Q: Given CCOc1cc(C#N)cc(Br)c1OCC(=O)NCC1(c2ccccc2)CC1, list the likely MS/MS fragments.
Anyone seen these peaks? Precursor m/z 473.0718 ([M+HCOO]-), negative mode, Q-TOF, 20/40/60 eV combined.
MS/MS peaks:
high (>30%): 78.9191 [Br-], 239.9664 [C9H7BrNO2-], 353.0319 [C18H14BrN2O-]. mid (5-30%): 210.9253, 210.9304, 325.0323 [C17H14BrN2-], 354.0300, 381.0236 [C19H14BrN2O2-].
